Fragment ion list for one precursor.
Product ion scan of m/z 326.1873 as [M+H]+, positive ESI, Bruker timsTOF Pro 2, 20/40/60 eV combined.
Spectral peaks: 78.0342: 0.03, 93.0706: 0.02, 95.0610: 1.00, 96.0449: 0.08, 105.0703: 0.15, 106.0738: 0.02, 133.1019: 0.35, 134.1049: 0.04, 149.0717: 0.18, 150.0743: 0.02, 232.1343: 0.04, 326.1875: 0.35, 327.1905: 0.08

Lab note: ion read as [M+H]+, so M = 326.1873 - 1.0073 = 325.1800 Da.
Candidate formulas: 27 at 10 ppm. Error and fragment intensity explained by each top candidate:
C16H24FN3O3 -0.4 ppm, 93%
C19H23N3O2 +3.1 ppm, 93%
C14H24ClN7 +5.7 ppm, 88%
C16H27N3O2S -7.3 ppm, 93%
C12H20FN9O +7.8 ppm, 90%
Fragment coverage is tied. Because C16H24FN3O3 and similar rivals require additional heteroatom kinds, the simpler C19H23N3O2 is chosen (+3.1 ppm; RDBE 10).
Subformula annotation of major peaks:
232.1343 C14H18NO2+, loss of C5H6N2
149.0717 C8H9N2O+, loss of C11H15NO
133.1019 C10H13+, loss of C9H11N3O2
96.0449 C5H6NO+, loss of C14H18N2O
95.0610 C5H7N2+, loss of C14H17NO2
Fragment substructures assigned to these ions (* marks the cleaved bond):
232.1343 *C(=O)CCNC(=O)C(C)(C)c1ccc(C)cc1
149.0717 *CCC(=O)Nc1ccncc1
133.1019 *C(C)(C)c1ccc(C)cc1
96.0449 *CNC(=O)C(*)(C)C
Match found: C19H23N3O2 / Cc1ccc(C(C)(C)C(=O)NCCC(=O)Nc2ccncc2)cc1
